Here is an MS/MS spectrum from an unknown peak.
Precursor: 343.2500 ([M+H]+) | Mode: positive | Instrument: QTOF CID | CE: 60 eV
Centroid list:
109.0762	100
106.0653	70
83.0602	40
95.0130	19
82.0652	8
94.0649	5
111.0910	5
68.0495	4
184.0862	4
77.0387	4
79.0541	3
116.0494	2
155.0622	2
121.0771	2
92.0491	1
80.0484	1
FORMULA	C20H30N4O
SMILES	Cc1c(C(C)NCc2ccc(NC(=O)C(C)C)cc2)cnn1C(C)C
